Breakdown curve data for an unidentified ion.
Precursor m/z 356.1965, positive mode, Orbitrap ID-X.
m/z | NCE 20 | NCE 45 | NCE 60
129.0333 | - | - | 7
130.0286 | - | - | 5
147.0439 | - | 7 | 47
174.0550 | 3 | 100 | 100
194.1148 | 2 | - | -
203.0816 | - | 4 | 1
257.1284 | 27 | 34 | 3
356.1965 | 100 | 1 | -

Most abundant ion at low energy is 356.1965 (C20H26N3O3+); at high energy it is 174.0550 (C10H8NO2+).
Q: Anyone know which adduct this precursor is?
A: [M+H]+
Q: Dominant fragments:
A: 257.1284 C15H17N2O2+, 174.0550 C10H8NO2+
Q: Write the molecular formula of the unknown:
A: C20H25N3O3
Q: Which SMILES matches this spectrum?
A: O=C1c2ccccc2C(=O)N1CCN1CCCC(N2CCCCC2=O)C1
